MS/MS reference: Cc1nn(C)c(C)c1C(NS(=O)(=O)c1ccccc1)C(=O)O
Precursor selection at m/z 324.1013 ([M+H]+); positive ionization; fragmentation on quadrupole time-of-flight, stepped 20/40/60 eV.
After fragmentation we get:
77.0395: 11
82.0659: 10
97.0768: 11
107.0612: 12
111.0923: 100
121.0768: 10
122.0831: 10
124.0876: 36
138.1032: 39
139.0916: 33
167.0820: 73
324.1021: 97
